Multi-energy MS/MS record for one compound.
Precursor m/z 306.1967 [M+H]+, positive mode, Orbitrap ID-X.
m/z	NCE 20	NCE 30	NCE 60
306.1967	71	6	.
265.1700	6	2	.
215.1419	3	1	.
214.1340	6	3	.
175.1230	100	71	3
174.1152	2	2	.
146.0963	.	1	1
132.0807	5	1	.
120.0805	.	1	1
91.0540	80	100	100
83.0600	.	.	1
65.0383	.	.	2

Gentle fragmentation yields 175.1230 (C11H15N2+) as the main ion, while stronger fragmentation makes 91.0540 (C7H7+) the main ion.
Fragments: 175.1230 C11H15N2+, 91.0540 C7H7+
Formula: C20H23N3
Smiles: N#CCC1CN(Cc2ccccc2)CCN1Cc1ccccc1
